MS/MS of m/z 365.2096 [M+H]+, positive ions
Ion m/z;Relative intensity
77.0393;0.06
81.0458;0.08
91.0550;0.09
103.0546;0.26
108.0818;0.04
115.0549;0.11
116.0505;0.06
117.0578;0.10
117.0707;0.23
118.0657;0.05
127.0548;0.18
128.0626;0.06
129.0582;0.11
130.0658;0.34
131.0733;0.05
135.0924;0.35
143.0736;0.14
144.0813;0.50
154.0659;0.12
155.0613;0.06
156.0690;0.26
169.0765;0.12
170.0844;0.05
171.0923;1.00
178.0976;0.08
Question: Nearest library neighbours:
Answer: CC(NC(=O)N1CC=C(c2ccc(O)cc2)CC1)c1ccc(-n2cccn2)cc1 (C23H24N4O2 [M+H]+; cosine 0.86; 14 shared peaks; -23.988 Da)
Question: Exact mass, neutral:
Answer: 364.2012
Question: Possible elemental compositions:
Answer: C20H24N6O (+3.2 ppm), C16H29F5O3 (-3.7 ppm), C18H34Cl2N2O (-6.9 ppm); 42 CHNOPSFCl formulas within 10 ppm
Question: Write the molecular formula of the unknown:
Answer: C20H24N6O
Question: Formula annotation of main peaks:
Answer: 171.0923 C11H11N2+; 156.0690 C10H8N2+; 135.0924 C8H11N2+; 130.0658 C9H8N+; 103.0546 C8H7+
Question: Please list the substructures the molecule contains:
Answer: urea, benzene ring, piperidine, pyrazole
Question: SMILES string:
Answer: CC(NC(=O)N1CCC(c2ccn[nH]2)CC1)c1ccc(-n2cccn2)cc1
Question: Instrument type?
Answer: Bruker timsTOF Pro 2
Question: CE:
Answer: 60 eV
Question: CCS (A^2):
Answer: 179.8
